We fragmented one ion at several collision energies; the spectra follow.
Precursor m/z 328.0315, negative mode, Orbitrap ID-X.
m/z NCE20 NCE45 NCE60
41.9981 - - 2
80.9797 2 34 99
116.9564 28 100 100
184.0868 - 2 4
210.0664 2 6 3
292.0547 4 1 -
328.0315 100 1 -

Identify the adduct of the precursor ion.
[M-H]-
What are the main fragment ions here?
80.9797 C4HS-
Predicted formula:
C16H12ClN3OS
Proposed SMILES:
n1cc(NC(=O)c2ccc(Cl)s2)cnc1-c1ccc(C)cc1
